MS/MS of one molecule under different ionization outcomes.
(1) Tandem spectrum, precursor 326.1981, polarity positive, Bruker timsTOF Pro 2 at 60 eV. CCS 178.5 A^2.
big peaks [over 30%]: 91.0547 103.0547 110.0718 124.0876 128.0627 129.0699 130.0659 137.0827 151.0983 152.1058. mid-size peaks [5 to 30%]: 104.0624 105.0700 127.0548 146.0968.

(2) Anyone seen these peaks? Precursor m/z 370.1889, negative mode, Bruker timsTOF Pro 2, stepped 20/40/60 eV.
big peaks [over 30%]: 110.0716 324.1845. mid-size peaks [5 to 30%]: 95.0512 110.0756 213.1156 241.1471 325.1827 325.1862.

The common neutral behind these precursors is 325.1908 from 326.1981 as [M+H]+; 325.1907 from 370.1889 as [M+HCOO]-.
1. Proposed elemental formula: C18H23N5O
2. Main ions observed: from the [M+HCOO]- precursor, 324.1845 C18H22N5O-; 241.1471 C14H17N4-; 213.1156 C12H13N4-; 110.0716 C5H8N3-
3. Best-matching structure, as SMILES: CCc1nnc2n1CCN(C(C(=O)NC1CC1)c1ccccc1)C2
4. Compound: N-cyclopropyl-2-{3-ethyl-5H,6H,7H,8H-[1,2,4]triazolo[4,3-a]pyrazin-7-yl}-2-phenylacetamide
